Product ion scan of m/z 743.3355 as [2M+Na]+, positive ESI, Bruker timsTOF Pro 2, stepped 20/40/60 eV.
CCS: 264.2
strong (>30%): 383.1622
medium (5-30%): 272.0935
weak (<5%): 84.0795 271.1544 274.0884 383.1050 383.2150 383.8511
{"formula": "C16H28N2O5S", "smiles": "CCCCS(=O)(=O)N1CCC(C(=O)N2CCCCC2C(=O)O)CC1"}
